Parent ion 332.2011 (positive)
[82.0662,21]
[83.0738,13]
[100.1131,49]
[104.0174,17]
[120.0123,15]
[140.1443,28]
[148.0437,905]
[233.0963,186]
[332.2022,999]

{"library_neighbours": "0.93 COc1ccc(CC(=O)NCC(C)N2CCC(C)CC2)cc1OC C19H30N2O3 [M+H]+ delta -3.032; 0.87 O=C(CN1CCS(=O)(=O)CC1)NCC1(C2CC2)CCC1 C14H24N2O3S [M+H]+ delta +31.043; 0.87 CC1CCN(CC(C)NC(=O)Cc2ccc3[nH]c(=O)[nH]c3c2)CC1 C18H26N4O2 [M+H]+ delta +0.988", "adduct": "[M+H]+", "formula": "C15H29N3O3S", "groups": "amide; sulfone; tertiary amine; piperidine", "smiles": "CC1CCN(C(C)CNC(=O)CN2CCS(=O)(=O)CC2)CC1", "instrument": "Bruker timsTOF Pro 2", "collision_energy": "20/40/60 eV combined", "ccs": "182.0"}
